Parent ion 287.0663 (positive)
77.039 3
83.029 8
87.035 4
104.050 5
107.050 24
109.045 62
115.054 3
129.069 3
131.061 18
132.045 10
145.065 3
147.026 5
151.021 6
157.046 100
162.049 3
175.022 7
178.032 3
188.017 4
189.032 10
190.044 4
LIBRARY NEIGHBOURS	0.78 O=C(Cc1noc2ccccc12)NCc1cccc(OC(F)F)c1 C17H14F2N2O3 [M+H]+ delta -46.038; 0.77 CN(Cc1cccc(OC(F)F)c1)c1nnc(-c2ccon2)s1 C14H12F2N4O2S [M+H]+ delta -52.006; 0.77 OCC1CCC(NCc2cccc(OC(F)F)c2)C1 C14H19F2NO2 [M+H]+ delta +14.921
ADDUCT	[M+H]+
NEUTRAL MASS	286.0588
CANDIDATE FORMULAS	C12H12F2N2O2S (+0.9 ppm), C8H11N6O4P (+3.8 ppm), C11H17ClF2O2S (-5.5 ppm), C8H15ClN2O7 (+7.8 ppm); 45 CHNOPSFCl formulas within 10 ppm
FORMULA	C12H12F2N2O2S
FRAGMENTS	188.017 C10H6NOS+; 157.046 C8H7F2O+; 151.021 C8H7OS+; 109.045 C7H6F+; 107.050 C7H7O+
SMILES	Cc1nnc(CSCc2cccc(OC(F)F)c2)o1
INSTRUMENT	Bruker timsTOF Pro 2
COLLISION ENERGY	40 eV
CCS	151.1
